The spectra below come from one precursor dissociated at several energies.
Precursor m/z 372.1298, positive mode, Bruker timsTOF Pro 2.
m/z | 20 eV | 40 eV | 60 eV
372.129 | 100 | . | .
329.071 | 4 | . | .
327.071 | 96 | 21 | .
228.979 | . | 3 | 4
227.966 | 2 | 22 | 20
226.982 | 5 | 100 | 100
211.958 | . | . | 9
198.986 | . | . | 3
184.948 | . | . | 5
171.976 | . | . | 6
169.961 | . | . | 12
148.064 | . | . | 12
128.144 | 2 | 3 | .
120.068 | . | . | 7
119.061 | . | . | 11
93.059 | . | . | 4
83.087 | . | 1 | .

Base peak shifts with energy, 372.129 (C16H27BrN3O2+) first, then 226.982 (C8H8BrN2O+) at the top of the ramp.
Question: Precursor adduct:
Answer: [M+H]+
Question: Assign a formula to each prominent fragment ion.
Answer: 327.071 C14H20BrN2O2+, 227.966 C8H7BrNO2+, 226.982 C8H8BrN2O+, 169.961 C6H5BrN+, 148.064 C8H8N2O+, 119.061 C7H7N2+
Question: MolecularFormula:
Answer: C16H26BrN3O2
Question: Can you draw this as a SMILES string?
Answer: CN(C)CC(CC(C)C)NC(=O)c1cc(Br)c(C)n(C)c1=O
Question: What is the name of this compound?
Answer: 5-bromo-N-[1-(dimethylamino)-4-methylpentan-2-yl]-1,6-dimethyl-2-oxo-1,2-dihydropyridine-3-carboxamide
